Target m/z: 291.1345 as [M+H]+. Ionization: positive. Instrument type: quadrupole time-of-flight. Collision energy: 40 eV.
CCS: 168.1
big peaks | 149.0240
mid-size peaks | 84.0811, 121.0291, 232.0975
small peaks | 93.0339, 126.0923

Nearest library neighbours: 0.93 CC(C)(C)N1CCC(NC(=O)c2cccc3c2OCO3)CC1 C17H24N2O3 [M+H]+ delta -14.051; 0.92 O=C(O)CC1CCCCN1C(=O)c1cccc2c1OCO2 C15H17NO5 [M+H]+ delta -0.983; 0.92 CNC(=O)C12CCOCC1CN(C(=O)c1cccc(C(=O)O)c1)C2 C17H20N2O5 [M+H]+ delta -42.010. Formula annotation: C15H18N2O4. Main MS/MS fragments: 232.0975 C13H14NO3+; 149.0240 C8H5O3+; 121.0291 C7H5O2+; 84.0811 C5H10N+. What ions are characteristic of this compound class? 84.0811 = tetrahydropyridinium (piperidine type). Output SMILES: CC(=O)NC1CCCN(C(=O)c2ccc(C(=O)O)cc2)C1.
